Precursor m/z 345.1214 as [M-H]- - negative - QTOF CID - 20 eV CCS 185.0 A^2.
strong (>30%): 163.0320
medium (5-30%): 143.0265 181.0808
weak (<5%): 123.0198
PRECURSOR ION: C14H19F2N4O2S-
FORMULA: C14H20F2N4O2S
RDBE: 6
SMILES: C(F)(F)CNC(=O)CNC(=O)Nc1ncc(C2CCCCC2)s1
